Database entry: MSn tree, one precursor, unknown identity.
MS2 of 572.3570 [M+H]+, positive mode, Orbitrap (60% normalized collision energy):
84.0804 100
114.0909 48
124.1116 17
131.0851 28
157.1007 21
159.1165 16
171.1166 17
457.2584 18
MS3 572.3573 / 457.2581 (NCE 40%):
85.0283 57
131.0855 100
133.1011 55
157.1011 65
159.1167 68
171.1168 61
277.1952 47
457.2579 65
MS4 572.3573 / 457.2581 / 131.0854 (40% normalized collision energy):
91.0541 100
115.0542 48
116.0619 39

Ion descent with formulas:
C33H50NO7+, minus C6H13NO gives C27H37O6+, minus C17H26O6 gives C10H11+
Formula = C33H49NO7
Class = Benzenoids / Fluorenes
Smiles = C(O)C1OC(OC2CCC3(C)C(=CCC4c5ccc(C(C)C6NCC(C)CC6O)c(C)c5CC43)C2)C(O)C(O)C1O
Name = Veratrosine
Reported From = Veratrum dahuricum, Veratrum viride, among others
